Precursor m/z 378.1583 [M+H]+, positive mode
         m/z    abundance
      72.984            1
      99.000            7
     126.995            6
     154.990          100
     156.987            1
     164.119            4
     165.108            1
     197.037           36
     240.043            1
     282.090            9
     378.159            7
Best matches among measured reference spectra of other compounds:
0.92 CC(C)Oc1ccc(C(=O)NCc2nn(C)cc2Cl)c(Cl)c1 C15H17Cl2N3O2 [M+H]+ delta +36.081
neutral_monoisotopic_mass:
377.1506
Which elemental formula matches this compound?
C19H24ClN3O3
Main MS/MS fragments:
282.090 C14H17ClNO3+, 197.037 C10H10ClO2+, 154.990 C7H4ClO2+
Structure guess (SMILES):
Cc1nn(C)cc1C1OCCC1NC(=O)c1ccc(OC(C)C)cc1Cl
Which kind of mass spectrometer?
Bruker timsTOF Pro 2
Which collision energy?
stepped 20/40/60 eV
Collision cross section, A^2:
199.7
